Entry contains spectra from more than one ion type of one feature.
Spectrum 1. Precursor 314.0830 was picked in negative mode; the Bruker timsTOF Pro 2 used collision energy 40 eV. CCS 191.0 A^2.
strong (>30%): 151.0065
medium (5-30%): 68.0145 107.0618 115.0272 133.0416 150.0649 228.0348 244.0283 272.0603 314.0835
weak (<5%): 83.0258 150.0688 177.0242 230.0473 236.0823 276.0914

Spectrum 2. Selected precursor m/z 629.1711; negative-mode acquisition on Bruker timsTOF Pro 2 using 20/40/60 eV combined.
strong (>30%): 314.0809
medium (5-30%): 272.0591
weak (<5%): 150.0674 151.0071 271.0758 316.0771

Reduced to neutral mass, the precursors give 315.0903 from 314.0830 as [M-H]-; 315.0892 from 629.1711 as [2M-H]-.
Formula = C15H14ClN5O
Fragments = from the [2M-H]- precursor, 314.0809 C15H13ClN5O-; 272.0591 C14H11ClN3O-; 151.0071 C7H4ClN2-
Smiles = N#Cc1ccc(Cl)cc1N1CCC(c2cc(O)nc(N)n2)C1
